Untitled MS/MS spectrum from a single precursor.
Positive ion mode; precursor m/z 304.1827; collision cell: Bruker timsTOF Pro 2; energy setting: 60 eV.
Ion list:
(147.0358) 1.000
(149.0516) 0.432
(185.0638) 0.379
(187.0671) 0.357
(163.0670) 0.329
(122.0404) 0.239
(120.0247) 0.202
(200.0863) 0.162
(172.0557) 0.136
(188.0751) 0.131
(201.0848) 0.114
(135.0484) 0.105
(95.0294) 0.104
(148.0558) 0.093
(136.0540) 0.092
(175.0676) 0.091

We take [M+H]+, so the intact neutral weighs 304.1827 - 1.0073 = 303.1754 Da.
Neutral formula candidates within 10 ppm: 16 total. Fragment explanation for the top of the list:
C17H22FN3O +2.4 ppm, 98%
C16H27ClFNO -3.6 ppm, 64%
C12H25N5O2S +8.3 ppm, 95%
Unlike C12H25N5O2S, C17H22FN3O can explain m/z 95.0294, namely as C6H4F+.
The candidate C17H22FN3O wins on explained fragment intensity; error +2.4 ppm, RDBE 8.
Observed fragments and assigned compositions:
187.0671 C11H8FN2+, loss of C6H15NO
185.0638 C12H8FN+, loss of C5H15N2O
163.0670 C9H8FN2+, loss of C8H15NO
149.0516 C8H6FN2+, loss of C9H17NO
147.0358 C8H4FN2+, loss of C9H19NO
122.0404 C7H5FN+, loss of C10H18N2O
120.0247 C7H3FN+, loss of C10H20N2O
Everything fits 5-fluoro-2-{4-[(morpholin-4-yl)methyl]piperidin-1-yl}benzonitrile, C17H22FN3O, SMILES c1cc(N2CCC(CN3CCOCC3)CC2)c(C#N)cc1F.
